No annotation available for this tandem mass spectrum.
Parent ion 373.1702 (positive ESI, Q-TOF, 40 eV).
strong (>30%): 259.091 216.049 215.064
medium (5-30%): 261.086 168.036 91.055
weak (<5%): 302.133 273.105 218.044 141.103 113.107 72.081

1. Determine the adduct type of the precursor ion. [M+H]+
2. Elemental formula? C19H24N4O2S
3. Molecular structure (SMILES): c1(CCc2nc(C(=O)NCCN3CCN(C)C(=O)C3)cs2)ccccc1
